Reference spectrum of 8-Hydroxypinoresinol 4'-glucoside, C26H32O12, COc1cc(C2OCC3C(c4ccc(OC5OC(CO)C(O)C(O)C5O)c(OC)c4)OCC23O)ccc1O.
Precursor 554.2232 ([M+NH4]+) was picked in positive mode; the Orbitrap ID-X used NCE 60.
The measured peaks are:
strong (>30%): 103.0539 [C8H7+] 131.0489 [C9H7O+]
weak (<5%): 55.0177 [C3H3O+] 85.0281 [C4H5O2+] 125.0593 [C7H9O2+] 137.0595 [C8H9O2+] 163.0751 [C10H11O2+]
